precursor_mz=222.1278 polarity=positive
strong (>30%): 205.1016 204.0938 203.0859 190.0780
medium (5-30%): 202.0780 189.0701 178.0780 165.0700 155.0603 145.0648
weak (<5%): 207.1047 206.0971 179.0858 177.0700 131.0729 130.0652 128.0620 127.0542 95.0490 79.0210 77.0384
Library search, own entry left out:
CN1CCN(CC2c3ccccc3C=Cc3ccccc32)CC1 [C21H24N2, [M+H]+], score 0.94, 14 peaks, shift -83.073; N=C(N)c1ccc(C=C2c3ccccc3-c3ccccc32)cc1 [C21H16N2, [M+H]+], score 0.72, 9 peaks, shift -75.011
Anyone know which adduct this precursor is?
[M+H]+
Calculate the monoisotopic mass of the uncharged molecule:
221.1204
Possible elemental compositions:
C16H15N (+0.3 ppm), C6H13F2N7 (+2.1 ppm), C8H19N3O2S (+3.3 ppm), C13H16FNO (-4.8 ppm)
Composition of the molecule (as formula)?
C16H15N
Total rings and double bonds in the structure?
10
Enter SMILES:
CC12NC(Cc3ccccc31)c1ccccc12
Instrument:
Orbitrap ID-X
Energy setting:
NCE 60%
